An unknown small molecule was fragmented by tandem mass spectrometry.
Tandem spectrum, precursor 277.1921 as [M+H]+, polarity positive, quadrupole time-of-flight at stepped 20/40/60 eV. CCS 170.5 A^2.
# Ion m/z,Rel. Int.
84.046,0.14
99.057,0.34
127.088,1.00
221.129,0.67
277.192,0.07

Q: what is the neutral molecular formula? C16H24N2O2. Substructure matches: urea; benzene ring. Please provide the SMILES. CC(C)(C)c1ccccc1OCCNC(=O)N1CCC1.
